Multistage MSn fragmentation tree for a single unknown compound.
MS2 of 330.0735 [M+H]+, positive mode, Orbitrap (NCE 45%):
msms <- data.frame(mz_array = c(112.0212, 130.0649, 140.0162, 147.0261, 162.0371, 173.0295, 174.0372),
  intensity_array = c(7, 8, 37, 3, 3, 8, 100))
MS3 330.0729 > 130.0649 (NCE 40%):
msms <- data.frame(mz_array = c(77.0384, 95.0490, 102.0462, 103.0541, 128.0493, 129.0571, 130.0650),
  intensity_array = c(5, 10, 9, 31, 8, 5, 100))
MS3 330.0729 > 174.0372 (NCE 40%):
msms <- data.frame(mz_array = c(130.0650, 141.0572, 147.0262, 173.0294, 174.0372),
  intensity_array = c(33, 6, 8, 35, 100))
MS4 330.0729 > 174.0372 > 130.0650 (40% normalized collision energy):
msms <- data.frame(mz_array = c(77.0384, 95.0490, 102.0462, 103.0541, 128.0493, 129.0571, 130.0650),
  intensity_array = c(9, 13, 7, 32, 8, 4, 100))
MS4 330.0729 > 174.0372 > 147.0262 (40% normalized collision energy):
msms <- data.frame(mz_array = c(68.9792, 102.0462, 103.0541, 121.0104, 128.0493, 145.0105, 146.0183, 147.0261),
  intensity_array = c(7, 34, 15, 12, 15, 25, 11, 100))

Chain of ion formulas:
C16H16N3OS2+ -(C6H8N2OS)-> C10H8NS+ -(CS)-> C9H8N+
C16H16N3OS2+ -(C6H8N2OS)-> C10H8NS+ -(CHN)-> C9H7S+
1. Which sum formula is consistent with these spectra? C16H15N3OS2
2. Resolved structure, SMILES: Cc1nc(C)c(C(=O)NCc2cccnc2-c2cccs2)s1
